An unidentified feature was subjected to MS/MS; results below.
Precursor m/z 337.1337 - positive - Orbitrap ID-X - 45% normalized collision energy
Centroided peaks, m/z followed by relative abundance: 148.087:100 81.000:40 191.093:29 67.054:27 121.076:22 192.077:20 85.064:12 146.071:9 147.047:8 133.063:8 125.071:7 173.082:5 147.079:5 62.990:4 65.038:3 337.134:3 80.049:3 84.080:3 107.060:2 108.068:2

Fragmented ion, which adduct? [M+H]+
Formula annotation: C15H20N4O3S
Predicted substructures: amide, pyrazole, pyrimidine
Candidate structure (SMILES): Cc1cc(C(=O)NC(C)C2(S(C)(=O)=O)CC2)n2nc(C)cc2n1
